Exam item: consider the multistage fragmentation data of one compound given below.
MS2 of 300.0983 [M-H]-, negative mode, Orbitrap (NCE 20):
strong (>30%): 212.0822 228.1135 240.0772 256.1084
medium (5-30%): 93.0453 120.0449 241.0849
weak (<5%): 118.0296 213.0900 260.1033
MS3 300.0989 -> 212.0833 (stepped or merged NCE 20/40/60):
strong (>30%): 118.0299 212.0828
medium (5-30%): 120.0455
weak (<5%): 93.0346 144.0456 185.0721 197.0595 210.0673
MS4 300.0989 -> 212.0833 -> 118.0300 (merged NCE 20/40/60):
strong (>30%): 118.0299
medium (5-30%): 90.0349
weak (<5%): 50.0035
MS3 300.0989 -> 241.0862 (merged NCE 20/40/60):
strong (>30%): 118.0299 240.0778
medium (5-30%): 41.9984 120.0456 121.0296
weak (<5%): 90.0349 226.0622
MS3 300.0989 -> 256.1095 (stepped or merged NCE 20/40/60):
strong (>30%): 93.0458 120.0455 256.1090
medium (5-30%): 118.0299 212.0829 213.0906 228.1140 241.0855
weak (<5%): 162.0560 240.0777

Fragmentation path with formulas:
C15H14N3O4- -(C3H4O3)-> C12H10N3O- -(C5H6N2)-> C7H4NO-
C15H14N3O4- -(CO2)-> C14H14N3O2-
{"formula": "C15H15N3O4", "smiles": "COc1ccc(C(NC(=O)c2cc(C)ncn2)C(=O)O)cc1"}
